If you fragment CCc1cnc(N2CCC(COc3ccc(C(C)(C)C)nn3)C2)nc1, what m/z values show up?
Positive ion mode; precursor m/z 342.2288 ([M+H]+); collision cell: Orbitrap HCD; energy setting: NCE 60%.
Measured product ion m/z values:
Peak m/z: 55.054,67.054,124.087,125.071,136.087,147.079,153.102,162.102,175.110,188.118,190.134
I(rel): 3,4,4,6,100,3,4,50,5,5,28
label: C4H7+,C5H7+,C6H10N3+,-,C7H10N3+,C8H9N3+,C8H13N2O+,C9H12N3+,C10H13N3+,C11H14N3+,C11H16N3+
